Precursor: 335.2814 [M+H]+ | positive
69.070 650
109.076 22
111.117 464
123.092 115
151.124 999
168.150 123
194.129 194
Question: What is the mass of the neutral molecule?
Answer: 334.2733
Question: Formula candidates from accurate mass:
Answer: C16H35FN4O2 (-0.8 ppm), C19H34N4O (+2.6 ppm), C18H39ClN2O (-2.9 ppm), C18H38O5 (+6.6 ppm); 7 CHNOPSFCl formulas within 10 ppm
Question: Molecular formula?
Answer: C19H34N4O
Question: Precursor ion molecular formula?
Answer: C19H35N4O+
Question: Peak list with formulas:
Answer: 194.129 C10H16N3O+; 168.150 C9H18N3+; 151.124 C9H15N2+; 111.117 C8H15+; 69.070 C5H9+
Question: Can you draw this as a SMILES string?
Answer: Cc1nn(C)c(C)c1CC(C)NC(=O)N(C)C(C)C1CCCCC1
Question: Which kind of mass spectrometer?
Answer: Bruker timsTOF Pro 2
Question: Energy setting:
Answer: 40 eV
Question: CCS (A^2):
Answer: 184.5
